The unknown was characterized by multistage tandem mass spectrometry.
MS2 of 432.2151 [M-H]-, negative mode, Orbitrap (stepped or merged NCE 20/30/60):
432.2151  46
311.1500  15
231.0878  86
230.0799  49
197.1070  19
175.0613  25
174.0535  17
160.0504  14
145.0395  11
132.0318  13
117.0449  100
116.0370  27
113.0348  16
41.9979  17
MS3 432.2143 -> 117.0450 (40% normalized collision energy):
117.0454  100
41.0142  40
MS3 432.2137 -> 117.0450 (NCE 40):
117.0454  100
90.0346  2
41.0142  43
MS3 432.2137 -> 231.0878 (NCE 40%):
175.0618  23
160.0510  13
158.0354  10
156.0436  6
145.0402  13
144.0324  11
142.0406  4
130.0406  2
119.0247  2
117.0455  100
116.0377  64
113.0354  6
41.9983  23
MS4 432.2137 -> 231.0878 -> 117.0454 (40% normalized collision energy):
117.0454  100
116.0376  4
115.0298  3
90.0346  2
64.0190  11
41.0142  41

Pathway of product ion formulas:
C23H26N7O2- -(C16H21N5O2)-> C7H5N2-
C23H26N7O2- -(C16H21N5O2)-> C7H5N2-
Q: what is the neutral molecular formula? C23H27N7O2. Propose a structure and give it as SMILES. CCC(=O)NNC(=O)c1ccc(-n2nnnc2C2(Nc3ccccc3)CCCCC2)cc1. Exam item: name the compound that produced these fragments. 4-[5-(1-anilinocyclohexyl)tetrazol-1-yl]-N'-propanoylbenzohydrazide.
